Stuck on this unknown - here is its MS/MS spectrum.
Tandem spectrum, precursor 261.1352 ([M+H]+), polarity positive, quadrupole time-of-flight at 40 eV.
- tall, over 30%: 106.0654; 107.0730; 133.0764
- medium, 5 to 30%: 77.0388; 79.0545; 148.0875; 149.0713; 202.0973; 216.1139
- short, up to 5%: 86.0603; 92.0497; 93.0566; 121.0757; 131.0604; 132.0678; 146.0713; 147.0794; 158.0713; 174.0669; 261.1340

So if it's [M+H]+, the molecule itself is 261.1352 - 1.0073 = 260.1279 Da.
Candidates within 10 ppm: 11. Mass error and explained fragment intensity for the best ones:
C10H17FN4O3 -2.1 ppm, 53%
C13H16N4O2 +2.3 ppm, 99%
C11H21N2O3P -4.1 ppm, 46%
C8H17ClN8 +5.6 ppm, 54%
The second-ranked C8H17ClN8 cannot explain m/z 216.1139, whereas C13H16N4O2 assigns it as C12H14N3O+.
C13H16N4O2 accounts for the largest share of fragment intensity and is selected (+2.3 ppm, RDBE 8).
Observed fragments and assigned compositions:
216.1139 C12H14N3O+, loss of formamide (or NH3 + CO) (CH3NO)
202.0973 C11H12N3O+, loss of C2H5NO
174.0669 C9H8N3O+, loss of C4H9NO
148.0875 C8H10N3+, loss of C5H7NO2
107.0730 C7H9N+, loss of C6H8N3O2
106.0654 C7H8N+, loss of C6H9N3O2
77.0388 C6H5+, loss of C7H12N4O2
Likely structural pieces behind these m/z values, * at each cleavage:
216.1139 *C(C)(C)c1nc(Cc2ccc(C)nc2)no1
174.0669 *c1nc(Cc2ccc(C)nc2)no1
107.0730 *Cc1ccc(C)nc1
106.0654 *Cc1ccc(C)nc1
Match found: C13H16N4O2 / Cc1ccc(Cc2noc(C(C)(C)C(N)=O)n2)cn1
